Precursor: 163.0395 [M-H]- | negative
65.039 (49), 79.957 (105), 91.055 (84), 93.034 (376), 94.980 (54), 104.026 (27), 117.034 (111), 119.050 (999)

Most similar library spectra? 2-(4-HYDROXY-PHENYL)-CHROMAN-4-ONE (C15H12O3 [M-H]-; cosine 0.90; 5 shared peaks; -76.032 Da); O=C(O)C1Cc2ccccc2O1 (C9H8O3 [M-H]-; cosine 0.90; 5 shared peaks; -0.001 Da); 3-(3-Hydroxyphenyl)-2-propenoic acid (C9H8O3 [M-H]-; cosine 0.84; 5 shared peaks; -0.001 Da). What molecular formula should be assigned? C9H8O3. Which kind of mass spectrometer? Orbitrap ID-X. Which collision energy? NCE 60.
